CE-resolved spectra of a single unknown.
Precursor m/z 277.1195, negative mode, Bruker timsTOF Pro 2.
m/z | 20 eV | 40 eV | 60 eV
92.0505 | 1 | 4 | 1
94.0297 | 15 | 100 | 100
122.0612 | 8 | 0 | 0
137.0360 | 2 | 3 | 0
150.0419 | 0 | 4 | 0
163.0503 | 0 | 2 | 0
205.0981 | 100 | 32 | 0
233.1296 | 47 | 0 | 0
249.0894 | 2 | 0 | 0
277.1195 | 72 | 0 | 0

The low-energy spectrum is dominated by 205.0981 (C11H13N2O2-), the high-energy spectrum by 94.0297 (C5H4NO-).
{"adduct": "[M-H]-", "fragments": "233.1296 C13H17N2O2-; 205.0981 C11H13N2O2-; 94.0297 C5H4NO-", "formula": "C14H18N2O4", "smiles": "O(CC)c1ncccc1C(=O)N1CCCC(C(=O)O)C1"}
